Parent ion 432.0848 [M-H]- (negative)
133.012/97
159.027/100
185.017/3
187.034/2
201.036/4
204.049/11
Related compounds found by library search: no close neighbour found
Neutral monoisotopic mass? 433.0919
Possible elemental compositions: C21H13F2N7S (-0.1 ppm), C23H19N3O2S2 (+0.5 ppm), C14H22ClF6NO3S (+1.8 ppm), C17H13F2N7O5 (-5.9 ppm), C14H22ClF2N3O6S (+8.0 ppm); 266 CHNOPSFCl formulas within 10 ppm
What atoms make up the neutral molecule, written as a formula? C23H19N3O2S2
Label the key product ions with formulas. 204.049 C11H10NOS-, 159.027 C10H7S-
Candidate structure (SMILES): CC(=O)NCc1ccc(-c2csc(NC(=O)c3sccc3-c3ccccc3)n2)cc1
Instrument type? Bruker timsTOF Pro 2
CE: 60 eV
CCS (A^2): 219.5
